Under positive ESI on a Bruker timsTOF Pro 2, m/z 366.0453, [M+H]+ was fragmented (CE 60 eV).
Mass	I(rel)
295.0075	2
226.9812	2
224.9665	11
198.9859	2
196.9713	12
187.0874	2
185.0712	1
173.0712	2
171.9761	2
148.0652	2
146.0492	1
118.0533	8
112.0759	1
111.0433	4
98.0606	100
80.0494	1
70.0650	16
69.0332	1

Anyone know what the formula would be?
C15H16BrN3O3
Contained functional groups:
amide, lactam, benzene ring, pyrrolidine, aryl bromide
Structure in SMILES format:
CC(=O)N1CCC(C(=O)N2CC(=O)Nc3ccc(Br)cc32)C1
